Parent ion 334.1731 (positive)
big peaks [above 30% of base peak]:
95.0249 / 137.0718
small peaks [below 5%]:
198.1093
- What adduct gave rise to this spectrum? [M+H]+
- what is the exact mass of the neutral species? 333.1653
- Possible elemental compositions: C18H21F2N3O (+1.7 ppm), C10H25F2N5O3S (+3.6 ppm), C12H23F4N3O3 (-5.2 ppm); 33 CHNOPSFCl formulas within 10 ppm
- Formula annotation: C18H21F2N3O
- Major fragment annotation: 198.1093 C11H14F2N+, 137.0718 C7H9N2O+, 95.0249 C4H3N2O+
- Fragment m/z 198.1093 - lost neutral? C7H8N2O
- Rings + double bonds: 9
- Report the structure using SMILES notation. CC(C)n1ccc(C(=O)N2CCC(c3ccc(F)c(F)c3)CC2)n1
- Which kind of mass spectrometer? Bruker timsTOF Pro 2
- Energy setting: 40 eV
- Collision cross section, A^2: 181.1
